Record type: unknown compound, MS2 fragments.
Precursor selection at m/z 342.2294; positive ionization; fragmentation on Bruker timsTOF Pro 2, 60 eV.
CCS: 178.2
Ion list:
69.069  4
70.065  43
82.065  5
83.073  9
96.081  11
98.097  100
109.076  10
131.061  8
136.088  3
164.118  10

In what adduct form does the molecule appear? [M+H]+. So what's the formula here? C19H27N5O. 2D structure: c1cccc(NC2CCN(C)CC2)c1NC(=O)Cn1nc(C)cc1C.
